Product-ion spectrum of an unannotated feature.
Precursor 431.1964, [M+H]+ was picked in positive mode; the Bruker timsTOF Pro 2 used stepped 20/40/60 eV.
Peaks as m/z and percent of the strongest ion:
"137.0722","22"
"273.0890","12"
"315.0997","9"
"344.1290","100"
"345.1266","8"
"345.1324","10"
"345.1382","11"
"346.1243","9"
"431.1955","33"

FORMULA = C21H27ClN6O2
GROUPS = lactam, tertiary amine, aniline nitrogen, benzene ring, piperazine, morpholine, pyrimidine
NAME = 4-(6-{[2-(4-chlorophenyl)-2-(morpholin-4-yl)ethyl]amino}pyrimidin-4-yl)-1-methylpiperazin-2-one
SMILES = CN1CCN(c2cc(NCC(c3ccc(Cl)cc3)N3CCOCC3)ncn2)CC1=O
